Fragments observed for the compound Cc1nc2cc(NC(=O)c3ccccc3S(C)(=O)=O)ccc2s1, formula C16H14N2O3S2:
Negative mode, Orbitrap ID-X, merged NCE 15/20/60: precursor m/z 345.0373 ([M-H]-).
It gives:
+++ (> 30 %)	180.9957 [C8H5O3S-]
++ (5–30 %)	163.0328 [C8H7N2S-], 133.0289
+ (≤ 5 %)	345.0363 [C16H13N2O3S2-], 63.9619 [O2S-], 60.9748 [CHOS-]
